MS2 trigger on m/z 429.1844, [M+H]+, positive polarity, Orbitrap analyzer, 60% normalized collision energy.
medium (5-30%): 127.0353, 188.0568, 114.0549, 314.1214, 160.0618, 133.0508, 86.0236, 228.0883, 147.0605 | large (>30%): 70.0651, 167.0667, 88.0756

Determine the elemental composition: C21H22F2N6O2. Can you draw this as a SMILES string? c1(NC(=O)N2CCC(O)C2)cnn2ccc(N3CCCC3c3cc(F)ccc3F)nc12. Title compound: Larotrectinib.
